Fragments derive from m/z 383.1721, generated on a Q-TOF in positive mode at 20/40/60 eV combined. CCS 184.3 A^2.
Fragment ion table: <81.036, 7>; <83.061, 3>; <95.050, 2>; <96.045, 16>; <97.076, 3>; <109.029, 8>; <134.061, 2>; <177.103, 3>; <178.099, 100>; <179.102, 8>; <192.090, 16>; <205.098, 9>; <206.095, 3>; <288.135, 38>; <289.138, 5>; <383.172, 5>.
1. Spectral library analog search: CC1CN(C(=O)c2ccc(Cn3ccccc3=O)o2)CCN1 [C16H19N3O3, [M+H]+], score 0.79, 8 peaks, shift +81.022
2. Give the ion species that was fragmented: [M+H]+
3. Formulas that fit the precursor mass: C17H31FO4S2 (+0.1 ppm), C20H22N4O4 (+1.9 ppm), C22H26ClF3 (-7.0 ppm), C13H27FN6O2S2 (+7.1 ppm), C17H32ClFN2S2 (-8.2 ppm); 92 CHNOPSFCl formulas within 10 ppm
4. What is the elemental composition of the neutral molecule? C20H22N4O4
5. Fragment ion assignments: 288.135 C15H18N3O3+, 205.098 C11H13N2O2+, 192.090 C10H12N2O2+, 178.099 C9H12N3O+, 177.103 C10H13N2O+, 109.029 C6H5O2+, 96.045 C5H6NO+, 83.061 C4H7N2+
6. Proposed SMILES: Cc1cc(CN2CCN(C(=O)c3ccc(Cn4ccccc4=O)o3)CC2)on1
7. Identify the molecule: 1-[(5-{4-[(3-methyl-1,2-oxazol-5-yl)methyl]piperazine-1-carbonyl}furan-2-yl)methyl]-1,2-dihydropyridin-2-one
